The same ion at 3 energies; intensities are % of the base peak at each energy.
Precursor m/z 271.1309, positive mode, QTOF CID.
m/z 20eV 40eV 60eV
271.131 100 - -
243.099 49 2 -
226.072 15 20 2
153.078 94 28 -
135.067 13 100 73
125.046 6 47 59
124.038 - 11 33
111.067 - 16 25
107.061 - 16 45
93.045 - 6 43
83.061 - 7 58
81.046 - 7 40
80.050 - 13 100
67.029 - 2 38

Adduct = [M+H]+
Fragments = 243.099 C11H11N6O+; 226.072 C11H8N5O+; 111.067 C4H7N4+; 93.045 C5H5N2+; 67.029 C3H3N2+
Formula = C13H14N6O
Smiles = CCNc1n[nH]c(N)c1-c1nc(-c2ccccc2)no1
Name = N3-ethyl-4-(3-phenyl-1,2,4-oxadiazol-5-yl)-1H-pyrazole-3,5-diamine
